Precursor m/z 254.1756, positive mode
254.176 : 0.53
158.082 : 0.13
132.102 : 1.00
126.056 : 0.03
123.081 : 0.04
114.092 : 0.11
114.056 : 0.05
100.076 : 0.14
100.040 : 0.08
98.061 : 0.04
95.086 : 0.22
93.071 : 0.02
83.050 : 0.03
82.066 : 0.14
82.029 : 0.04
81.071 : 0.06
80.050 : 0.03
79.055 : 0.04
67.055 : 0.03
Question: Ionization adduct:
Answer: [M+H]+
Question: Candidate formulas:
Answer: C14H23NO3 (+2.1 ppm), C9H24ClN5O (+5.5 ppm), C7H20FN7O2 (+8.2 ppm); 8 CHNOPSFCl formulas within 10 ppm
Question: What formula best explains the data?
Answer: C14H23NO3
Question: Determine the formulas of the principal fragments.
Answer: 158.082 C7H12NO3+; 132.102 C6H14NO2+; 100.076 C5H10NO+; 95.086 C7H11+; 82.066 C5H8N+
Question: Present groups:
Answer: amide, alcohol, methoxy, pyrrolidine
Question: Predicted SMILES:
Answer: COC1CC(CO)N(C(=O)CC2=CCCCC2)C1
Question: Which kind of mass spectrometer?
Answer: Bruker timsTOF Pro 2
Question: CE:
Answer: stepped 20/40/60 eV
Question: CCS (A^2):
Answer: 160.1
